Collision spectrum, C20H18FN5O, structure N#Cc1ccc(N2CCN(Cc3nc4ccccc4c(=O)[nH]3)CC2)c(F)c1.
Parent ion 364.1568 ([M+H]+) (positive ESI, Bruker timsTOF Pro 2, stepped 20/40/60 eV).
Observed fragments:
M/Z  rel. int.  assignment
364.158  78  C20H19FN5O+
218.110  100  C12H13FN3+
203.086  18
202.085  3
188.063  3  C10H7FN3+
175.067  38  C10H8FN2+
163.067  3  C9H8FN2+
147.036  38  C8H4FN2+
70.065  15  C4H8N+
CCS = 192.8
